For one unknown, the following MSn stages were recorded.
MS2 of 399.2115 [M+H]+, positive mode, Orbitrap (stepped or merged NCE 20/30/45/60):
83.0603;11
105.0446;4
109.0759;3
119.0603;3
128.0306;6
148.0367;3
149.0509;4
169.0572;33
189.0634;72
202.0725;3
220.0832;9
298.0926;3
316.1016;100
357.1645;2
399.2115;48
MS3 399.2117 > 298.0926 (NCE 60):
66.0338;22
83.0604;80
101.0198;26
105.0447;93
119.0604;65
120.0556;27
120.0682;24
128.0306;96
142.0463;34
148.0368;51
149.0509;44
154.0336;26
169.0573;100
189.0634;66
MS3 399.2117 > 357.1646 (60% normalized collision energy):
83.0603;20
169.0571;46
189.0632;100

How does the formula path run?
C18H26F3N6O+ -(C6H15N)-> C12H11F3N5O+
C18H26F3N6O+ -(C3H6)-> C15H20F3N6O+
Elemental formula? C18H25F3N6O
Suggested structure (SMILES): CCCN(CCC)C(=O)c1cc2n(n1)C(C(F)(F)F)CC(c1cnn(C)c1)N2
